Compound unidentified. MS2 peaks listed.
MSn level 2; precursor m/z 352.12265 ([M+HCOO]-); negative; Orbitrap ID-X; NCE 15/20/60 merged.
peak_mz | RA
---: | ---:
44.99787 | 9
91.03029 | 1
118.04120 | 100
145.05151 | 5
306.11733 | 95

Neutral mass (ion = [M+HCOO]-): 352.12265 - 44.9982 = 307.1244 Da.
Formula: C14H15F2N5O, -0.1 ppm, RDBE 9 (one of 15 candidates at 5 ppm).
Here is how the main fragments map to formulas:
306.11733 C14H14F2N5O-, loss of formic acid from the adduct (CH2O2)
145.05151 C7H5N4-, loss of C8H11F2NO3
Likely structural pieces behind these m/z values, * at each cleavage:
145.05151 *c1cccnc1-n1cncn1
We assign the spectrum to N-(4,4-difluorocyclohexyl)-2-(1H-1,2,4-triazol-1-yl)pyridine-3-carboxamide, formula C14H15F2N5O, SMILES O=C(NC1CCC(F)(F)CC1)c1cccnc1-n1cncn1.
